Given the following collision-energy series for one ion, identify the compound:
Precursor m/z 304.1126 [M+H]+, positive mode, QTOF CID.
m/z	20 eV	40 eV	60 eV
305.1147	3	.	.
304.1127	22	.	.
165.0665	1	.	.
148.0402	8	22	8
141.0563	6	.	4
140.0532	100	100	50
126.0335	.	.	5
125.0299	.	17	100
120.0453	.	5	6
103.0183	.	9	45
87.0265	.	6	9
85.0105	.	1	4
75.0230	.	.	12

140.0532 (C7H10NS+) is most intense at low collision energy but is overtaken by 125.0299 (C6H7NS+) at high collision energy.
Question: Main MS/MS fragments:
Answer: 148.0402 C8H6NO2+, 140.0532 C7H10NS+, 125.0299 C6H7NS+, 103.0183 C7H3O+, 75.0230 C6H3+
Question: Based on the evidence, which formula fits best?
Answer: C15H17N3O2S
Question: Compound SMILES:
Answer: CCc1csc(C(C)NC(=O)c2ccc(C(N)=O)cc2)n1
